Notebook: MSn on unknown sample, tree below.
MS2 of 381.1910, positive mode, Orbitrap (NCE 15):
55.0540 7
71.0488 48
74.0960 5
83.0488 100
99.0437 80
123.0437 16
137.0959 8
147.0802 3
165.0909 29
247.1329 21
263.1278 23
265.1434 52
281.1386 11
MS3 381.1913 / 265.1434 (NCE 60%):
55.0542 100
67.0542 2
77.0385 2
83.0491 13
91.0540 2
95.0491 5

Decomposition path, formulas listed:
C20H29O7+, minus C5H8O3 gives C15H21O4+
ADDUCT	[M+H]+
FORMULA	C20H28O7
NP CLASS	Terpenoids > Sesquiterpenoids > Germacrane sesquiterpenoids
SMILES	CC=C(C)C(=O)OC1C=C(CO)C(=O)C(OC(=O)C(C)=CCO)C1C(C)C
